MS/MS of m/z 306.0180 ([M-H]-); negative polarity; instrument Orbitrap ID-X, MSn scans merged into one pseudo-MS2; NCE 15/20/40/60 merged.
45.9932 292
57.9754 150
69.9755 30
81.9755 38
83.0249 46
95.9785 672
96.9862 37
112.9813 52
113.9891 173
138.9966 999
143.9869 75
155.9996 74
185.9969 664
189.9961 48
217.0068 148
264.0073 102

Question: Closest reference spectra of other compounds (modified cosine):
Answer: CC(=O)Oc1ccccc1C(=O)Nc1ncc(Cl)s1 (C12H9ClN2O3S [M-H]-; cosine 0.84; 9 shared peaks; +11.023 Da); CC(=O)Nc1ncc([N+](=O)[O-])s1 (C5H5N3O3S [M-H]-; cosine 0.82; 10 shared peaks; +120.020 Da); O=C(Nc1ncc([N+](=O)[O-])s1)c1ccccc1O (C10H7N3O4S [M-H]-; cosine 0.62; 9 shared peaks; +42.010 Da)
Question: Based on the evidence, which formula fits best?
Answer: C12H9N3O5S
Question: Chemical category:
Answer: Benzoic acids and derivatives
Question: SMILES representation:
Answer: CC(=O)Oc1ccccc1C(=O)Nc1ncc([N+](=O)[O-])s1
Question: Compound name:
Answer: Nitazoxanide
